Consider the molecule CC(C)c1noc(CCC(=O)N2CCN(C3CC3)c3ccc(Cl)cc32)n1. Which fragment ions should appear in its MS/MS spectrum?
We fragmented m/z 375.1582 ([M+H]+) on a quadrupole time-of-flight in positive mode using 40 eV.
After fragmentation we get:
(97.040,8) [C4H5N2O+]
(100.040,5)
(125.035,100) [C5H5N2O2+]
(152.027,4) [C8H7ClN+]
(165.022,5) [C8H6ClN2+]
(166.030,3)
(167.037,8) [C8H8ClN2+]
(168.045,6)
(173.108,16) [C11H13N2+]
(174.115,11) [C11H14N2+]
(179.037,6) [C9H8ClN2+]
(193.054,3) [C10H10ClN2+]
(194.060,5) [C13H8NO+]
(207.069,45) [C11H12ClN2+]
(209.083,25)
(227.119,7)
